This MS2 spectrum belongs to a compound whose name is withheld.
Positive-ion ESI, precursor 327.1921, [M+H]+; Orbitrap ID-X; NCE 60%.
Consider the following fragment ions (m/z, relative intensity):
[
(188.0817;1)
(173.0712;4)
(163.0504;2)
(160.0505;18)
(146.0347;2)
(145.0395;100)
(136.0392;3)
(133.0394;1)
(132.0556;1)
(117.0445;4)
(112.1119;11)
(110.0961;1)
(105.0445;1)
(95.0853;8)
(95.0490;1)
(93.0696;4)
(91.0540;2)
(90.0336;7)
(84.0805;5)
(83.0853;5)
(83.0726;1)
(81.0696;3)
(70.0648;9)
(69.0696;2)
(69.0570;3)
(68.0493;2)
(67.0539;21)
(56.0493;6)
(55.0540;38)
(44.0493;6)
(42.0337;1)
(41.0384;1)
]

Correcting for [M+H]+, the parent compound comes out at 327.1921 - 1.0073 = 326.1848 Da.
17 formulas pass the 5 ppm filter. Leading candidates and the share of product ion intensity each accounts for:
C16H26N2O5 +2.0 ppm, 52%
C17H22N6O -2.1 ppm, 98%
C9H24ClFN10 -3.0 ppm, 91%
Annotation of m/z 95.0490 as C6H7O+ requires C17H22N6O; C9H24ClFN10 cannot supply it.
Preferred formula C17H22N6O -- -2.1 ppm, RDBE 10, strongest fragment support.
Can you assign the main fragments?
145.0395 C8H5N2O+, loss of C9H18N4
112.1119 C7H14N+, loss of C10H9N5O
70.0648 C4H8N+, loss of C13H15N5O; pyrrolinium (proline/pyrrolidine immonium)
67.0539 C5H7+, loss of C12H16N6O
55.0540 C4H7+, loss of C13H16N6O
ID: CCn1nnnc1-c1cccc(NC(=O)N2CCC(C3CC3)C2)c1  FORMULA: C17H22N6O
Mirror-image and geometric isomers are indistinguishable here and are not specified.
